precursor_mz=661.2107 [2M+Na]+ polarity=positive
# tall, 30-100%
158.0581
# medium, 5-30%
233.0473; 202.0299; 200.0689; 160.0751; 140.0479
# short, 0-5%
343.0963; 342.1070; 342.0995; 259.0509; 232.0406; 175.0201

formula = C14H17N5O2S
precursor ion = C28H34N10NaO4S2+
fragments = 232.0406 C10H11NNaO2S+, 202.0299 C9H9NNaOS+, 160.0751 C10H10NO+, 158.0581 C8H9NNaO+, 140.0479 C8H7NNa+
smiles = COc1ccccc1CNC(=O)CSc1nnnn1C1CC1
instrument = Bruker timsTOF Pro 2
collision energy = 60 eV
ccs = 242.0
